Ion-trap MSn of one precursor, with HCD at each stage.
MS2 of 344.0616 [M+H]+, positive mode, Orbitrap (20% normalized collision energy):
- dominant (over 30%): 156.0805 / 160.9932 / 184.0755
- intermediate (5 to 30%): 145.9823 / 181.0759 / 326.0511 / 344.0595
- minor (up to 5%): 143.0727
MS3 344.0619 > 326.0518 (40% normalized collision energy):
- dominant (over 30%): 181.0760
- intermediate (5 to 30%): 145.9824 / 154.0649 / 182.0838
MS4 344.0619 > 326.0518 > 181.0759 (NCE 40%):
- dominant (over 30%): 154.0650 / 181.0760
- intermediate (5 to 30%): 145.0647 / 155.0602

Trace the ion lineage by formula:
C17H15ClN3OS+ -(H2O)-> C17H13ClN3S+ -(C5H4ClNS)-> C12H9N2+
Write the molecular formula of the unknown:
C17H14ClN3OS
Can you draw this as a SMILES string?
C(=NNC(=O)CNc1cccc2ccccc12)c1ccc(Cl)s1
